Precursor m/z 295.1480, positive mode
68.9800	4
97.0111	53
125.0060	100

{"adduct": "[M+H]+", "neutral_mass": "294.1402", "formula": "C15H22N2O2S", "precursor_ion": "C15H23N2O2S+", "groups": "amide; tertiary amine; piperazine; thiophene", "smiles": "Cc1cscc1C(=O)N1CCN(C2CCOCC2)CC1", "instrument": "Bruker timsTOF Pro 2", "collision_energy": "60 eV", "ccs": "173.3"}
